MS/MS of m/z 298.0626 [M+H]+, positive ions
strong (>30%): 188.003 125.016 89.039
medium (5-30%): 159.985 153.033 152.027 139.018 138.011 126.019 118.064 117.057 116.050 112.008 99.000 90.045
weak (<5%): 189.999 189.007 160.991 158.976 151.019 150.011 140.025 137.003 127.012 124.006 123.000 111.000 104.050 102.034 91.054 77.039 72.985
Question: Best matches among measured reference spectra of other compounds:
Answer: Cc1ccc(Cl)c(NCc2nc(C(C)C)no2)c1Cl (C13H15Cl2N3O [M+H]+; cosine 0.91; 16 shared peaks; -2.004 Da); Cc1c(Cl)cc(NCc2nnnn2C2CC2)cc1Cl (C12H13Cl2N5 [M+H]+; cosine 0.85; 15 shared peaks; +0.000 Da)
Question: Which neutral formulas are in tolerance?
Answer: C15H8FN3O3 (+1.2 ppm), C12H13Cl2N5 (+1.8 ppm), C15H11N3O2S (-6.3 ppm), C10H17ClNO5P (+6.9 ppm), C15H8F5N (-8.0 ppm); 55 CHNOPSFCl formulas within 10 ppm
Question: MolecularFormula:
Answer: C12H13Cl2N5
Question: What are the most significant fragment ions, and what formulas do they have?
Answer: 188.003 C8H8Cl2N+; 152.027 C8H7ClN+; 125.016 C7H6Cl+; 116.050 C8H6N+; 89.039 C7H5+
Question: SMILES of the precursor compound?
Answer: Cc1cc(Cl)c(NCc2nnnn2C2CC2)cc1Cl
Question: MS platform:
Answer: Bruker timsTOF Pro 2
Question: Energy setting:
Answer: 60 eV
Question: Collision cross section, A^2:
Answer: 227.9
